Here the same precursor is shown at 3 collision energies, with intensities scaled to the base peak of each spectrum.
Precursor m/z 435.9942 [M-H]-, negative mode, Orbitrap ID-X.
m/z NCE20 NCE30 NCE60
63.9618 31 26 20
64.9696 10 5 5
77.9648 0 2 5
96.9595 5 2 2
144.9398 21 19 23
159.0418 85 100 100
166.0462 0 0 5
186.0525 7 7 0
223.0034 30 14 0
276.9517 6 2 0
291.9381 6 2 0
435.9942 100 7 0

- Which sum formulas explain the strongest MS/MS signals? 63.9618 O2S-
- Formula: C15H15BrF3N3O2S
- Inferred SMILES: O=S(=O)(Cc1ccc(C(F)(F)F)cc1)N1CC(Cn2cc(Br)cn2)C1
